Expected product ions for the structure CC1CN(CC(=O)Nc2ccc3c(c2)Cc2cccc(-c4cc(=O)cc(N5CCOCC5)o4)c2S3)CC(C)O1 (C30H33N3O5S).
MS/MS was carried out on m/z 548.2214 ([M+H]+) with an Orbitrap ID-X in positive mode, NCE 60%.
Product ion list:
(70.065, 22.0) [C4H8N+]; (71.073, 4.3) [C4H9N+]; (84.081, 3.0) [C5H10N+]; (86.060, 5.0) [C4H8NO+]; (88.075, 2.5) [C4H10NO+]; (110.096, 17.4) [C7H12N+]; (128.107, 100.0) [C7H14NO+]; (405.128, 2.4) [C23H21N2O3S+]
